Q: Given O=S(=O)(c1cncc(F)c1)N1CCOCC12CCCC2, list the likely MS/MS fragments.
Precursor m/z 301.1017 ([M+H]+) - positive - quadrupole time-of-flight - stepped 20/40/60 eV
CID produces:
- 76.0188,15
- 79.0548,14
- 81.0706,36 C6H9+
- 96.0250,100 C5H3FN+
- 97.0324,40
- 140.1073,37 C8H14NO+
- 203.0286,71 C7H8FN2O2S+
- 301.1021,90 C13H18FN2O3S+
